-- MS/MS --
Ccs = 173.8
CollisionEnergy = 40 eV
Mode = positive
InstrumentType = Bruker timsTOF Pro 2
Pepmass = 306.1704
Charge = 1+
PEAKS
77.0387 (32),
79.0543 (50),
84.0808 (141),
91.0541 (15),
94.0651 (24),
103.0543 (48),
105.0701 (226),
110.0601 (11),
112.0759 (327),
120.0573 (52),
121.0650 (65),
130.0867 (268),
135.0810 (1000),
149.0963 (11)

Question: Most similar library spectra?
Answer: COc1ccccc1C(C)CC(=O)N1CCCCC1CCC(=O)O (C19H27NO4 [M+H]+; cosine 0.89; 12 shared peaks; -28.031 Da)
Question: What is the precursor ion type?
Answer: [M+H]+
Question: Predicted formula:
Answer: C17H23NO4
Question: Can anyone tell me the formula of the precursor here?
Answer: C17H24NO4+
Question: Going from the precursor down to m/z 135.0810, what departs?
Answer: C8H13NO3
Question: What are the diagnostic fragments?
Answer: 84.0808 = tetrahydropyridinium (piperidine type), 77.0387 = phenyl
Question: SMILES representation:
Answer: COc1cccc(C(C)CC(=O)N2CCC(C(=O)O)CC2)c1
